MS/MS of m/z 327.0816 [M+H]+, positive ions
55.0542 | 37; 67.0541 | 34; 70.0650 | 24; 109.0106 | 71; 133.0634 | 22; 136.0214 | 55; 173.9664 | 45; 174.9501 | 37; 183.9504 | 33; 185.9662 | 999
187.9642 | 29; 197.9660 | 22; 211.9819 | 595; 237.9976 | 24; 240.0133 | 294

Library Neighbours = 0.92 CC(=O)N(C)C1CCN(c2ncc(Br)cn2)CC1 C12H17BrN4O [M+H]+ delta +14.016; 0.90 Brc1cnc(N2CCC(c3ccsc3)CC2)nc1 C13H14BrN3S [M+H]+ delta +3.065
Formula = C13H19BrN4O
Diagnostic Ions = 70.0650 = pyrrolinium (proline/pyrrolidine immonium)
Groups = alcohol, tertiary amine, piperidine, pyrrolidine, pyrimidine, aryl bromide
Smiles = OC1CCN(C2CCN(c3ncc(Br)cn3)CC2)C1
Instrument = Orbitrap ID-X
Collision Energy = NCE 60
